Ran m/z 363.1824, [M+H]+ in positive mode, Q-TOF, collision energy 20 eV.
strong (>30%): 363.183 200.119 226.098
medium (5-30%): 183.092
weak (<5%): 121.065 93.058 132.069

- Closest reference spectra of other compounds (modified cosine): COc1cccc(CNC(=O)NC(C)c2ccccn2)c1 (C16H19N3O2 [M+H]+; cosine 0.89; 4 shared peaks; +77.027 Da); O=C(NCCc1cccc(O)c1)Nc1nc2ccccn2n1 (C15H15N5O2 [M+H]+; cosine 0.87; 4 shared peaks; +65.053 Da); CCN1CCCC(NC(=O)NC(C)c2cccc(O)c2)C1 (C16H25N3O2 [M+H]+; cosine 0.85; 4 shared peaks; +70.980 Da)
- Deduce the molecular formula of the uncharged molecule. C21H22N4O2
- Structure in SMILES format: COc1ccccc1CNC(=O)Nc1c2c(nn1-c1ccccc1)CCC2
